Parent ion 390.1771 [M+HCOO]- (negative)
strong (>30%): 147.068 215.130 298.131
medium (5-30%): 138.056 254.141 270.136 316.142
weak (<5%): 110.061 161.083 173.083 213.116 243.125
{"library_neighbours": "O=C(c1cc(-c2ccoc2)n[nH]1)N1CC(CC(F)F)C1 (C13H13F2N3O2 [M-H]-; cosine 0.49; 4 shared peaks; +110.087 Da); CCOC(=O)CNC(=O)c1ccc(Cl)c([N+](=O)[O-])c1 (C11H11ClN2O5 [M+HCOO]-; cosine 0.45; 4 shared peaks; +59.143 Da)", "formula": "C17H23N5O3", "fragments": "298.131 C15H16N5O2-, 215.130 C12H15N4-, 147.068 C7H7N4-", "rdbe": "9", "smiles": "CCOC(=O)CNC(=O)C1CCN(c2ccnc3c2cnn3C)CC1", "instrument": "Bruker timsTOF Pro 2", "collision_energy": "40 eV", "ccs": "200.0"}
